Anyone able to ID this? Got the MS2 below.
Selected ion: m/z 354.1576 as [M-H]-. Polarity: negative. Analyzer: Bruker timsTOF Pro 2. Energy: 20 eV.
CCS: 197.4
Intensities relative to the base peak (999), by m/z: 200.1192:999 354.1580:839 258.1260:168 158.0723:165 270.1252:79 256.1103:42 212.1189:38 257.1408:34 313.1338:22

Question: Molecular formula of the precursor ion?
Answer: C18H20N5O3-
Question: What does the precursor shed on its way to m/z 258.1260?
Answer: C4H4N2O
Question: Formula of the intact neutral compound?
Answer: C18H21N5O3
Question: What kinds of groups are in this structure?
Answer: amide; benzene ring; pyrazole
Question: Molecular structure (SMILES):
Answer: Cc1noc(COCC(=O)Nc2cc(-c3ccccc3)nn2C(C)C)n1
